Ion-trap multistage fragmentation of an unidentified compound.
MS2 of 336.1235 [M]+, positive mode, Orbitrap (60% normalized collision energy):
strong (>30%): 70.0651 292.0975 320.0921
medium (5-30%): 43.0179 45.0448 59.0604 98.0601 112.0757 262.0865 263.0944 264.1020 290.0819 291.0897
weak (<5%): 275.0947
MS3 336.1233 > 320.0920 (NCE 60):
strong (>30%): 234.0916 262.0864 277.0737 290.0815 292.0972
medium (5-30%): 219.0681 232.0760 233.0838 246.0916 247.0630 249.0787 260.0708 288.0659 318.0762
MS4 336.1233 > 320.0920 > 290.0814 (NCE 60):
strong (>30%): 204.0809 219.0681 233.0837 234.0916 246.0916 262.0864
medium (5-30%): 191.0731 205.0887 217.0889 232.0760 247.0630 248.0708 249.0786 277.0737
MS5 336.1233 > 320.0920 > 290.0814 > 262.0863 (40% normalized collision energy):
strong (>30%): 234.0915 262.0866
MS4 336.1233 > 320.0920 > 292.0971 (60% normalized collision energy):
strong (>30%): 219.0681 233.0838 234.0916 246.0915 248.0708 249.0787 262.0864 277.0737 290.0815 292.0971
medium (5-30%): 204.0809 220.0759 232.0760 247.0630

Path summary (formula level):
C20H18NO4+ -(CH4)-> C19H14NO4+ -(CH2O)-> C18H12NO3+ -(CO)-> C17H12NO2+
C20H18NO4+ -(CH4)-> C19H14NO4+ -(CO)-> C18H14NO3+
1. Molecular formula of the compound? C20H18NO4+
2. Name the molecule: Epiberberine
3. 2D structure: COc1cc2c(cc1OC)-c1cc3ccc4c(c3c[n+]1CC2)OCO4
4. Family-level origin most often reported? Ranunculaceae
